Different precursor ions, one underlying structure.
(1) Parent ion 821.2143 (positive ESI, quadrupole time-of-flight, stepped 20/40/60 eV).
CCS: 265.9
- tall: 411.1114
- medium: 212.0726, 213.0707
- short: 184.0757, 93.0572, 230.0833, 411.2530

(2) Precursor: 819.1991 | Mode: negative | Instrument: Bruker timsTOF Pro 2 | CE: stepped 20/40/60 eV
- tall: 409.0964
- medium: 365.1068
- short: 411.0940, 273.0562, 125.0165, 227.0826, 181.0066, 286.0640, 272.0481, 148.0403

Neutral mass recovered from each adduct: 410.1035 from 821.2143 as [2M+H]+; 410.1032 from 819.1991 as [2M-H]-.
Question: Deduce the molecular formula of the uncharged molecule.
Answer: C22H19ClN2O4
Question: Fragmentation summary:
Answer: from the [2M-H]- precursor, 409.0964 C22H18ClN2O4-, 365.1068 C21H18ClN2O2-, 227.0826 C13H11N2O2-, 125.0165 C7H6Cl-
Question: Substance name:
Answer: 3-(3-chlorophenyl)-2-({3-[(pyridin-3-yl)methoxy]phenyl}formamido)propanoic acid
Question: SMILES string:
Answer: N(C(=O)c1cccc(OCc2cccnc2)c1)C(Cc1cccc(Cl)c1)C(=O)O
